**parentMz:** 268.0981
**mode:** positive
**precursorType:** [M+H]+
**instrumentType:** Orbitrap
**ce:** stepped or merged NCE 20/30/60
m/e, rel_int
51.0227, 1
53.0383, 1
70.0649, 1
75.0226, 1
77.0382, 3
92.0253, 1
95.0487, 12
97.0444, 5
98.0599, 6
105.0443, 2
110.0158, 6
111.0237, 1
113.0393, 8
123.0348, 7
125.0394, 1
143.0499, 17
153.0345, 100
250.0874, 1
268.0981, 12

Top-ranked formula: C13H14FNO4. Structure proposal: c1(C(=O)N2CCC(C(=O)O)C2)ccc(F)c(OC)c1.
